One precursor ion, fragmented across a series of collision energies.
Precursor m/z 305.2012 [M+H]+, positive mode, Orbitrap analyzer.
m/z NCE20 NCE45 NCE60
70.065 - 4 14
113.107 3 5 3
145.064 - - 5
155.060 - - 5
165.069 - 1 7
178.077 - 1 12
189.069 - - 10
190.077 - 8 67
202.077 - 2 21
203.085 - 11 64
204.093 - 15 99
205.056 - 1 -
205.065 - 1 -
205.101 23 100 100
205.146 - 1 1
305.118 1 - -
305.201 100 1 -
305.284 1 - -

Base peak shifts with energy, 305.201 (C21H25N2+) first, then 205.101 (C16H13+) at the top of the ramp.
FORMULA	C21H24N2
SMILES	CN1CCN(CC2c3ccccc3C=Cc3ccccc32)CC1
